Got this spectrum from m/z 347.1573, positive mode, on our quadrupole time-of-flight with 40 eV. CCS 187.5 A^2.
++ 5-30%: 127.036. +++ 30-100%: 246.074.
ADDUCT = [M+H]+
NEUTRAL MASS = 346.1493
FORMULA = C19H20F2N2O2
FRAGMENTS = 246.074 C14H10F2NO+, 127.036 C7H5F2+
SMILES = c1c(F)ccc(F)c1CNc1ccc(C(=O)N2CCC(O)CC2)cc1
